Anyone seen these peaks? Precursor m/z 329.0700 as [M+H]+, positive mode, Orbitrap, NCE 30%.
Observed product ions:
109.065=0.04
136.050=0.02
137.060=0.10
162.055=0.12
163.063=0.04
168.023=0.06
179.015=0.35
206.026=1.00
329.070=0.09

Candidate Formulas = C15H12N4O3S (-0.9 ppm), C14H20Cl2F2S (-1.1 ppm), C11H16F3N2O2PS (+1.5 ppm), C8H15ClFN6O3P (+3.5 ppm), C16H13N2O4P (+4.4 ppm); 47 CHNOPSFCl formulas within 5 ppm
Formula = C15H12N4O3S
Rdbe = 12
Groups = methoxy; benzene ring; furan
Smiles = COc1cccc(OCc2nn3c(-c4ccco4)nnc3s2)c1
